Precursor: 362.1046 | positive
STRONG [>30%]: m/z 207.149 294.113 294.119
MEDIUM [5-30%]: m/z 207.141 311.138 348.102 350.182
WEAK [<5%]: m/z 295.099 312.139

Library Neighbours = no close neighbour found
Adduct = [M+H]+
Candidate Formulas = C18H19NO5S (-3.0 ppm), C14H12F5N5O (+3.1 ppm), C14H15N7O3S (+4.5 ppm), C9H22Cl2N7O2P (+6.5 ppm), C16H15F4NO4 (+10.0 ppm); 99 CHNOPSFCl formulas within 10 ppm
Formula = C18H19NO5S
Smiles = COc1cccc(CS(=O)(=O)N2CCC(C(=O)O)c3ccccc32)c1
Instrument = Bruker timsTOF Pro 2
Collision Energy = 20 eV
Ccs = 182.8
